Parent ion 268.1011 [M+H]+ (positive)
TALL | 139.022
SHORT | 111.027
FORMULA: C13H17NO3S
SMILES: s1c(C(=O)N2CCCCC2C(=O)O)cc(C)c1C
NAME: (2R)-1-(4,5-dimethylthiophene-2-carbonyl)piperidine-2-carboxylic acid
INSTRUMENT: Bruker timsTOF Pro 2
COLLISION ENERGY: stepped 20/40/60 eV
CCS: 159.9
